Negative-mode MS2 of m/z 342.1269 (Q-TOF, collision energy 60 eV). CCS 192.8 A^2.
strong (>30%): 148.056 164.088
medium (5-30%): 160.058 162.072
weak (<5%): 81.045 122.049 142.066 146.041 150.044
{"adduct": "[M-H]-", "formula": "C18H18FN3O3", "smiles": "CC1(C)CN(C(=O)c2c[nH]c(=O)n(C3CC3)c2=O)c2cc(F)ccc21"}
